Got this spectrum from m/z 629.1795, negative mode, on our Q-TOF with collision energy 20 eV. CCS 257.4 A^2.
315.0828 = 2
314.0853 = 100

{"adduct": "[2M-H]-", "formula": "C17H17NO3S"}
